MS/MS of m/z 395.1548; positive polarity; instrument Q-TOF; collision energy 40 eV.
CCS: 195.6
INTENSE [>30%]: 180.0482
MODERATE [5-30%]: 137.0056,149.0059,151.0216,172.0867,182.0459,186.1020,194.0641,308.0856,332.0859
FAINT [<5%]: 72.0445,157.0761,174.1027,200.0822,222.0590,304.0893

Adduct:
[M+H]+
Neutral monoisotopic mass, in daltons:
394.1463
Candidate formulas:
C16H25F2N2O5P (+1.5 ppm), C21H22N4O2S (+3.0 ppm), C12H26Cl2F2N6O2 (+3.3 ppm), C10H28ClN6O6P (-5.4 ppm), C15H24F6N2OS (-9.7 ppm); 142 CHNOPSFCl formulas within 10 ppm
Proposed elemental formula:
C21H22N4O2S
Candidate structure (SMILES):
Cc1cn(-c2ccccc2)nc1NC(=O)c1ccccc1SCC(=O)N(C)C
